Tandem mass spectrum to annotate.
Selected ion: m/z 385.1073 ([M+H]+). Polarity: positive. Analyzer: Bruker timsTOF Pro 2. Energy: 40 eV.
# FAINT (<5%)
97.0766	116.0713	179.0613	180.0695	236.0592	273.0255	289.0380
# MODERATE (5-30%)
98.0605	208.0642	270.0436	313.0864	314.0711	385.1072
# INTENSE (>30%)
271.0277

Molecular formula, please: C19H17ClN4O3
Does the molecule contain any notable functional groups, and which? amide, lactam, benzene ring, furan, pyrazole, aryl chloride
Enter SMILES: O=C1CCN(C(=O)c2cc(-c3ccco3)n(-c3ccc(Cl)cc3)n2)CCN1
